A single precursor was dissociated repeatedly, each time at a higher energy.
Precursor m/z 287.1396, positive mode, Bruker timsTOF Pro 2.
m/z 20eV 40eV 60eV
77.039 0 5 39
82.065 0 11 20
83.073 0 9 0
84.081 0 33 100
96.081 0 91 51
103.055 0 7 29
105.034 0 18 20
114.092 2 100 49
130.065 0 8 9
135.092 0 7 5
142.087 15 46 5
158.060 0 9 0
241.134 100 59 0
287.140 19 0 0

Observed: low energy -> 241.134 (C15H17N2O+) base peak; high energy -> 84.081 (C5H10N+) base peak.
- Which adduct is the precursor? [M+H]+
- Neutral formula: C16H18N2O3
- Give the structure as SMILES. CC1(C(=O)O)CCCN1Cc1cc(-c2ccccc2)on1
